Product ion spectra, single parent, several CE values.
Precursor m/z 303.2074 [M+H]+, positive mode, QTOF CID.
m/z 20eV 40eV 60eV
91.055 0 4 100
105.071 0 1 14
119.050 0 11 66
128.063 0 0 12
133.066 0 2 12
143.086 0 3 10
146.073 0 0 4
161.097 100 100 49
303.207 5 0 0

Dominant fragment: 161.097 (C11H13O+) at low energy, 91.055 (C7H7+) at high energy.
{"fragments": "161.097 C11H13O+; 143.086 C11H11+; 133.066 C9H9O+; 128.063 C10H8+; 119.050 C8H7O+; 105.071 C8H9+; 91.055 C7H7+", "formula": "C18H26N2O2", "name": "N-{1-[(2,2-dimethyl-2,3-dihydro-1-benzofuran-5-yl)methyl]piperidin-3-yl}acetamide", "smiles": "O=C(C)NC1CCCN(Cc2ccc3c(c2)CC(C)(C)O3)C1"}
